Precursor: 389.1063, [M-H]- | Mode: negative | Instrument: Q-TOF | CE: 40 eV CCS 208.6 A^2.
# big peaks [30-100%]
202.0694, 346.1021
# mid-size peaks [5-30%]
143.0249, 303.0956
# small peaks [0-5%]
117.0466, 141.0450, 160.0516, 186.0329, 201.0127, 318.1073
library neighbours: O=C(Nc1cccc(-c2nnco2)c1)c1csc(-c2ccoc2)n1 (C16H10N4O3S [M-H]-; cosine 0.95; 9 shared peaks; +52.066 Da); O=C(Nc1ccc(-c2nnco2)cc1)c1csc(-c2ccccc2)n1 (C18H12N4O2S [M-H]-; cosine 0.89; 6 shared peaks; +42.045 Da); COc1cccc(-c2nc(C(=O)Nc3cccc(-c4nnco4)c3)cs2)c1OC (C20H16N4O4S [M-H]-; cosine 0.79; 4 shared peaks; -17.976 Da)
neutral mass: 390.1150
formula: C21H18N4O2S
fragments: 303.0956 C19H15N2S-; 202.0694 C12H12NS-; 143.0249 C8H3N2O-; 117.0466 C7H5N2-
smiles: CC(C)c1ccc(-c2nc(C(=O)Nc3cccc(-c4nnco4)c3)cs2)cc1
